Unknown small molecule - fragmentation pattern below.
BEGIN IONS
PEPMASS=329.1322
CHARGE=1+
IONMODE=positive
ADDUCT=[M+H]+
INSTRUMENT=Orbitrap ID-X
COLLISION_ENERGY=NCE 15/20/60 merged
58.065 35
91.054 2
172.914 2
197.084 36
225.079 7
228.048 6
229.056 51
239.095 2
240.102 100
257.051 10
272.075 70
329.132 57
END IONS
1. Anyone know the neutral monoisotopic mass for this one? 328.1245
2. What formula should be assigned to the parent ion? C18H21N2O2S+
3. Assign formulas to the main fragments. 272.075 C15H14NO2S+; 240.102 C15H14NO2+; 229.056 C13H11NOS+; 197.084 C13H11NO+; 58.065 C3H8N+
4. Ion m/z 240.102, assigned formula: C15H14NO2+
5. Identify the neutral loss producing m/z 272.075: C3H7N
6. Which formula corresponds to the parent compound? C18H20N2O2S
7. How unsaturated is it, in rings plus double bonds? 10
8. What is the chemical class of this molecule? Organoheterocyclic compounds > Quinolines and derivatives > Benzoquinolines
9. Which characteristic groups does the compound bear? methoxy; primary amine; thioether; benzene ring; pyridine
10. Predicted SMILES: COc1ccc2nc3ccc(OC)cc3c(SCCCN)c2c1
